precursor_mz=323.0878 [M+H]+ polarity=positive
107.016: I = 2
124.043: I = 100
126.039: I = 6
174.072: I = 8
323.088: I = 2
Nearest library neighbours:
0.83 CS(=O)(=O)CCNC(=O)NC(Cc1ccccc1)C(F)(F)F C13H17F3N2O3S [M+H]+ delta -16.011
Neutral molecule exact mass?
322.0799
Which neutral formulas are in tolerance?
C12H16F2N2O4S (+2.0 ppm), C14H18Cl2F2N2 (-3.1 ppm), C26H10 (+7.1 ppm); 87 CHNOPSFCl formulas within 10 ppm
Give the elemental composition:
C12H16F2N2O4S
Unsaturation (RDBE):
5
Top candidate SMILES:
CS(=O)(=O)CCNC(=O)NCCOc1ccc(F)cc1F
Instrument:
Bruker timsTOF Pro 2
CE:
20 eV
Collision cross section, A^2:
166.4
